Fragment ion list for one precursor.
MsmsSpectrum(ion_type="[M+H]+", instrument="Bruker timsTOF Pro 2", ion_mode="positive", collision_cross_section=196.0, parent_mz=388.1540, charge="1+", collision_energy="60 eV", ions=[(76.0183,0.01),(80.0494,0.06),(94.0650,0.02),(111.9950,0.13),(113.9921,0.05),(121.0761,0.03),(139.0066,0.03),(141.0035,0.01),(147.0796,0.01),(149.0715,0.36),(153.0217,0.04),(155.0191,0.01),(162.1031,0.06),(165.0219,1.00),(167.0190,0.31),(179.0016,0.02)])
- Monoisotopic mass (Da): 387.1462
- What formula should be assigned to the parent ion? C19H23ClN5O2+
- Fragmentation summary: 165.0219 C8H6ClN2+; 162.1031 C9H12N3+; 153.0217 C7H6ClN2+; 149.0715 C8H9N2O+
- m/z 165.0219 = C8H6ClN2+
- If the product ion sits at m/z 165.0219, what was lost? C11H17N3O2
- What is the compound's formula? C19H22ClN5O2
- How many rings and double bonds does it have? 11
- Which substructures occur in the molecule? amide, pyridine, imidazole, pyrazole, aryl chloride
- SMILES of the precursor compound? n12cc(Cl)ccc1ncc2CN(C)C(=O)c1c2c(nn1C)C(C)OC(C)C2
